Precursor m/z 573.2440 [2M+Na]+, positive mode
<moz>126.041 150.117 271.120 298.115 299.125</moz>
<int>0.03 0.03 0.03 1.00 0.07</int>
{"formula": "C14H17N3O3", "groups": "amide; methoxy; benzene ring; pyrazole", "name": "2-(3,4-dimethoxyphenyl)-N-(1-methyl-1H-pyrazol-3-yl)acetamide", "smiles": "COc1ccc(CC(=O)Nc2ccn(C)n2)cc1OC", "instrument": "Bruker timsTOF Pro 2", "collision_energy": "60 eV", "ccs": "248.8"}
